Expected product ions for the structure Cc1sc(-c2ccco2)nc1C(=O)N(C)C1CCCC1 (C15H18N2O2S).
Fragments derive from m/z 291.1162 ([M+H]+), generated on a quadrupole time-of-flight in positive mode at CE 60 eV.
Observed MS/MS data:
TALL [>30%]: [110.9908 138.0383 123.0147 94.0296 137.0298]
MEDIUM [5-30%]: [105.0580 94.0660 70.9954 166.0329 69.0702 136.0227 104.0495]
CCS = 169.0
